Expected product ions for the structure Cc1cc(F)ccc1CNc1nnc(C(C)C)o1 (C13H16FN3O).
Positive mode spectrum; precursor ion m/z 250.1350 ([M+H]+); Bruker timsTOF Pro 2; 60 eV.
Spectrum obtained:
tall (>30%): 77.0386 [C6H5+]; 103.0547 [C8H7+]; 123.0609 [C8H8F+]
medium (5-30%): 95.0295 [C6H4F+]; 97.0453 [C6H6F+]; 101.0391 [C8H5+]; 102.0463; 121.0455 [C8H6F+]
CCS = 157.1
